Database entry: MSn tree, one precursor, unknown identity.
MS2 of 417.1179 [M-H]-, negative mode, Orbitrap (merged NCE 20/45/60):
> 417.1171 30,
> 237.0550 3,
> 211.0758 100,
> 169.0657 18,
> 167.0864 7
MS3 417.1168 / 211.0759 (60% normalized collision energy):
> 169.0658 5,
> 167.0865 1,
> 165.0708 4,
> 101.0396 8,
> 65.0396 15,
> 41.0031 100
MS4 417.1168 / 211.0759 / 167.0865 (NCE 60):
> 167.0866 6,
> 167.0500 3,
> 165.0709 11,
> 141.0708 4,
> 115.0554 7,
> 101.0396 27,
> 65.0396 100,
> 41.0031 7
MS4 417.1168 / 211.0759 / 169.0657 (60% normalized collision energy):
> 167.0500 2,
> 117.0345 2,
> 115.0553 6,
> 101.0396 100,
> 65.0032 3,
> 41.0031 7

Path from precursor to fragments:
C21H21O9-, minus C7H10O7 gives C14H11O2-, minus CO2 gives C13H11-
C21H21O9-, minus C7H10O7 gives C14H11O2-, minus C2H2O gives C12H9O-
Question: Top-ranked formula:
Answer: C21H22O9
Question: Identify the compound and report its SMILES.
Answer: C(=Cc1ccccc1)c1cc(O)cc(O)c1C(=O)OC1OC(CO)C(O)C(O)C1O
